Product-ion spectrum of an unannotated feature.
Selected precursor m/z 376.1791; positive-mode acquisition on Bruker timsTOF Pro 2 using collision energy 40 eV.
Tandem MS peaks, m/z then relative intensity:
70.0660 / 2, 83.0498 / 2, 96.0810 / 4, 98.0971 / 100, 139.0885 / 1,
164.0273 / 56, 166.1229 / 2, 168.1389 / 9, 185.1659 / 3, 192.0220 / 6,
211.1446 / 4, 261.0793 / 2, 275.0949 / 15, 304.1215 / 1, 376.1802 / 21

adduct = [M+H]+
formula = C20H26ClN3O2
smiles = O=C(Cc1c[nH]c2cc(Cl)ccc12)NC1CCN(CC2CCOC2)CC1
